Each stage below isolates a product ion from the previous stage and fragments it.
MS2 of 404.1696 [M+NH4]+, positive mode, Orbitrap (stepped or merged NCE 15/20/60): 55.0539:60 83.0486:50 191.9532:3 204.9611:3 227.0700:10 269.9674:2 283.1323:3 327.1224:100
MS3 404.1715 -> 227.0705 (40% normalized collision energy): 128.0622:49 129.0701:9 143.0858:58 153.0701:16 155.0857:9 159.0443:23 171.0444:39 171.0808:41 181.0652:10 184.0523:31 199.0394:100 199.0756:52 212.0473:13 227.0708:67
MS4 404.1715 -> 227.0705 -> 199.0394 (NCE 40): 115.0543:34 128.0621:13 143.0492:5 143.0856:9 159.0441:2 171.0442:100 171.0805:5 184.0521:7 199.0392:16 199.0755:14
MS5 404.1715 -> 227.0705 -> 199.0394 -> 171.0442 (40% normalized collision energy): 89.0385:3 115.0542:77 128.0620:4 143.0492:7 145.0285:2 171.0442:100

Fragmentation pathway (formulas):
C21H26NO7+ -(C7H15NO4)-> C14H11O3+ -(C2H4)-> C12H7O3+ -(CO)-> C11H7O2+
- Top-ranked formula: C21H22O7
- Structure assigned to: DL-Praeruptorin A
- Identify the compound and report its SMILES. CC=C(C)C(=O)OC1C(OC(C)=O)c2c(ccc3ccc(=O)oc23)OC1(C)C
